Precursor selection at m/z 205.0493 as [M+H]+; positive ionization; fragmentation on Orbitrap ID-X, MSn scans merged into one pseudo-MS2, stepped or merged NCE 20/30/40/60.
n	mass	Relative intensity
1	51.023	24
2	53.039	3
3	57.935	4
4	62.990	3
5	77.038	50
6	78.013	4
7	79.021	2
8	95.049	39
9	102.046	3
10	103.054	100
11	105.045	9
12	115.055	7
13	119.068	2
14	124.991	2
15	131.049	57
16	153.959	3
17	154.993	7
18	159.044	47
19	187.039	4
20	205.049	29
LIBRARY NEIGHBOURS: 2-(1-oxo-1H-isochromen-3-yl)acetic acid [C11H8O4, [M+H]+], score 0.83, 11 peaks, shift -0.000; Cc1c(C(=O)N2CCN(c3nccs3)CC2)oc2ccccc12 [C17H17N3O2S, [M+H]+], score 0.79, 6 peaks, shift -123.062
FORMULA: C11H8O4
RDBE: 8
SMILES: c1(C(=O)O)oc(=O)c2ccccc2c1C
